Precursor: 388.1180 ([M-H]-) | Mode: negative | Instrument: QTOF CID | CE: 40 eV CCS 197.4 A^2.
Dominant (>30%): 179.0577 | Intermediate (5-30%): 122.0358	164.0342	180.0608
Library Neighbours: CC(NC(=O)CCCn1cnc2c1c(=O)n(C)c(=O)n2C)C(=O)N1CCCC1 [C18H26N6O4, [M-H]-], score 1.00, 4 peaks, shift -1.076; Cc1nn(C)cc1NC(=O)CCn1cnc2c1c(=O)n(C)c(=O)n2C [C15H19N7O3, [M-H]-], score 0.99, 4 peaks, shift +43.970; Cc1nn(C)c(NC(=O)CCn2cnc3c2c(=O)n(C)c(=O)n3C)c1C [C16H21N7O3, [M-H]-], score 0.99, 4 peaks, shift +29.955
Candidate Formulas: C18H20ClN5O3 (-0.5 ppm), C10H21ClFN7O6 (+6.9 ppm), C14H23F4N3OS2 (+8.8 ppm), C19H17F6NO (+9.9 ppm); 123 CHNOPSFCl formulas within 10 ppm
Formula: C18H20ClN5O3
Smiles: Cn1c(=O)c2c(ncn2CCCC(=O)NCc2cccc(Cl)c2)n(C)c1=O
Name: N-[(3-chlorophenyl)methyl]-4-(1,3-dimethyl-2,6-dioxo-2,3,6,7-tetrahydro-1H-purin-7-yl)butanamide
